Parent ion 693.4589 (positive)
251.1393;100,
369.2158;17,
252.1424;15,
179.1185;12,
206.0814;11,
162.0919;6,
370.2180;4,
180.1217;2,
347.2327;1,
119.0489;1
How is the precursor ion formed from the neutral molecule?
[2M+H]+
Exact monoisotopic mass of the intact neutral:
346.2256
Q: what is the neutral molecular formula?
C20H30N2O3
Canonical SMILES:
CC(OC1CCCCCC1)C(=O)NCc1cccc(C(=O)N(C)C)c1
Instrument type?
Bruker timsTOF Pro 2
CE:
40 eV
Collision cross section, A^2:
271.1
